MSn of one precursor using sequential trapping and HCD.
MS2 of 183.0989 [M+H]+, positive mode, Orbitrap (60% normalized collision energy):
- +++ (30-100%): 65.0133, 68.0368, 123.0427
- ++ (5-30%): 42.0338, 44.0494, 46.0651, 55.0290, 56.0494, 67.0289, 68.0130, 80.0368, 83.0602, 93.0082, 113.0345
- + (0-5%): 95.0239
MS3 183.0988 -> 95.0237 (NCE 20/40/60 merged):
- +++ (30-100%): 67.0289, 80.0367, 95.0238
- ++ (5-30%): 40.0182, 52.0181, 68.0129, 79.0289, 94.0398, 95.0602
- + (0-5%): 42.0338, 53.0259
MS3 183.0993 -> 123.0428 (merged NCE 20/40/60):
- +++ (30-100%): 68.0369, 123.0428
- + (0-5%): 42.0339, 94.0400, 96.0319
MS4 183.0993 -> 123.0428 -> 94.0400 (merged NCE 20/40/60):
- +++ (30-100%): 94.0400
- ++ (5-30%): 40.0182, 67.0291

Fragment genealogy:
C6H11N6O+ -(C2H8N4)-> C4H3N2O+
Assigned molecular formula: C6H10N6O
So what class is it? Carboxylic acid derivatives
Which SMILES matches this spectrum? CN(C)N=Nc1nc[nH]c1C(N)=O
Compound: dacarbazine
